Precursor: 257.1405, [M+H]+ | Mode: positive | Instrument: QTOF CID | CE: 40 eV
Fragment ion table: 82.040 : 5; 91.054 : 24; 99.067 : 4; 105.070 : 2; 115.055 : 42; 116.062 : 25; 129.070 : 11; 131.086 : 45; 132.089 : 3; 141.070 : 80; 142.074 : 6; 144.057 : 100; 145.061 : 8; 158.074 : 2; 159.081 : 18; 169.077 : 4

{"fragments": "159.081 C11H11O+; 141.070 C11H9+; 131.086 C10H11+; 129.070 C10H9+; 116.062 C9H8+; 115.055 C9H7+; 91.054 C7H7+; 82.040 C3H4N3+", "diagnostic_ions": "91.054 = benzyl/tropylium", "formula": "C14H16N4O", "rdbe": "9", "smiles": "Cc1ccccc1C1CC1C(=O)NCc1nnc[nH]1", "name": "2-(2-methylphenyl)-N-[(4H-1,2,4-triazol-3-yl)methyl]cyclopropane-1-carboxamide"}
